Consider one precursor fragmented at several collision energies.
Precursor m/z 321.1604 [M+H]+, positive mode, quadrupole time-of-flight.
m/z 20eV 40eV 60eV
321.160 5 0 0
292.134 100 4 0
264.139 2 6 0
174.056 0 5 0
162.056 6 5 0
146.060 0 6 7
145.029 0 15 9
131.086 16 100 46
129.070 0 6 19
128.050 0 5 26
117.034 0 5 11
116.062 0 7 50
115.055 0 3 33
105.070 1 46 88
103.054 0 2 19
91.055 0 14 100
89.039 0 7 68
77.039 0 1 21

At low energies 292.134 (C19H18NO2+) dominates the spectrum; 91.055 (C7H7+) does so at high energies.
Which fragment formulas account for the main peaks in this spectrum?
292.134 C19H18NO2+; 145.029 C9H5O2+; 131.086 C10H11+; 129.070 C10H9+; 128.050 C9H6N+; 117.034 C8H5O+; 116.062 C9H8+; 115.055 C9H7+
Identify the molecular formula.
C20H20N2O2
Proposed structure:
c1ccc2c(c1)CN(C(=O)C1CNC(=O)c3ccccc31)CCC2
Identity:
4-(2,3,4,5-tetrahydro-1H-2-benzazepine-2-carbonyl)-1,2,3,4-tetrahydroisoquinolin-1-one
